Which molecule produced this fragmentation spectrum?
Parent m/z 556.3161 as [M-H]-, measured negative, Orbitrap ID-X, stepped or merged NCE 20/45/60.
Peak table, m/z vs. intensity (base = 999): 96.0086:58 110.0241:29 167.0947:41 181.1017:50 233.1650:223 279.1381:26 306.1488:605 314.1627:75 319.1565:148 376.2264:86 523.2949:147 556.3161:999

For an [M-H]- ion, the uncharged species has mass 556.3161 + 1.0073 = 557.3234 Da.
The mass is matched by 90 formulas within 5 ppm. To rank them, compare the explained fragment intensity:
C28H44N7O3P -1.7 ppm, 100%
C34H43N3O4 -3.6 ppm, 100%
C27H40FN9O3 -0.8 ppm, 90%
Equal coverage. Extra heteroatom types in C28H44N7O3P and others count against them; C34H43N3O4 stands (-3.6 ppm, RDBE 15).
Consistent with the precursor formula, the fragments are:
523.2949 C34H39N2O3-, loss of H3NO
376.2264 C25H30NO2-, loss of C9H12N2O2
314.1627 C18H22N2O3-, loss of C16H20NO
306.1488 C20H20NO2-, loss of C14H22N2O2
233.1650 C14H21N2O-, loss of C20H21NO3
181.1017 C14H13-, loss of C20H29N3O4
167.0947 C9H13NO2-, loss of C25H29N2O2
96.0086 C4H2NO2-, loss of C30H40N2O2
Fragmentation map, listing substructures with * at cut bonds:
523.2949 *C(=O)CC(CCCc1ccc(-c2ccccc2)c(C)c1)C(=O)NC(C(=O)NC(C)c1ccccc1)C(C)(C)C
314.1627 *C(=O)CC(*)C(=O)NC(C(=O)NC(C)c1ccccc1)C(C)(C)C
233.1650 *NC(C(=O)NC(C)c1ccccc1)C(C)(C)C
181.1017 *Cc1ccc(-c2ccccc2)c(C)c1
Best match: Cc1cc(CCCC(CC(=O)NO)C(=O)NC(C(=O)NC(C)c2ccccc2)C(C)(C)C)ccc1-c1ccccc1 [C34H43N3O4]
Class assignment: Organic acids and derivatives > Carboxylic acids and derivatives > Amino acids, peptides, and analogues
